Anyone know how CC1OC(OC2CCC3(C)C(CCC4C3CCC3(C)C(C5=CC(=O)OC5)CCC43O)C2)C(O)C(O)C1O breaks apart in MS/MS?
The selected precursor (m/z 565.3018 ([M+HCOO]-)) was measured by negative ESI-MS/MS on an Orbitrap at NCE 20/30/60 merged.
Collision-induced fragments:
Tall (30-100%)	44.9978 [CHO2-] / 59.0135 [C2H3O2-] / 519.2929 [C29H43O8-]
Medium (5-30%)	71.0134 [C3H3O2-] / 73.0291 [C3H5O2-] / 85.0291 [C4H5O2-] / 89.0241 [C3H5O3-] / 101.0241 [C4H5O3-] / 149.0453 [C5H9O5-] / 161.0450 [C6H9O5-] / 296.0679 / 308.0679 / 326.0783 / 357.0955 / 373.2367 [C23H33O4-] / 565.3005
